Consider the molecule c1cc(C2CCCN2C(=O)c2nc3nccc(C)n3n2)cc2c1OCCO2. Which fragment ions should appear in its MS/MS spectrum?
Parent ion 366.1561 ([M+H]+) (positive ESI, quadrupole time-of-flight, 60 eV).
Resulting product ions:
mz:91.054 ab:32 = C7H7+
mz:93.045 ab:27
mz:105.070 ab:33 = C8H9+
mz:115.055 ab:65 = C9H7+
mz:117.070 ab:68 = C9H9+
mz:118.042 ab:64 = C6H4N3+
mz:127.055 ab:16 = C10H7+
mz:128.062 ab:17 = C10H8+
mz:129.070 ab:16 = C10H9+
mz:131.050 ab:19 = C9H7O+
mz:133.065 ab:27 = C9H9O+
mz:145.065 ab:26 = C10H9O+
mz:149.060 ab:48 = C9H9O2+
mz:161.046 ab:100 = C7H5N4O+
mz:174.068 ab:68
mz:189.092 ab:29 = C12H13O2+
CCS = 181.8
